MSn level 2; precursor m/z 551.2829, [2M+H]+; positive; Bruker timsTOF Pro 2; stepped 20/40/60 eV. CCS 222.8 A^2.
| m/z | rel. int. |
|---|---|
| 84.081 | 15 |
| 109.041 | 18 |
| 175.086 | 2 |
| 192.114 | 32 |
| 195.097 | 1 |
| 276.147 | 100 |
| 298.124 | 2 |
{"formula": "C13H17N5O2", "precursor_ion": "C26H35N10O4+", "smiles": "Cc1c[nH]nc1C(=O)NC1CCCC1Oc1cn[nH]c1"}
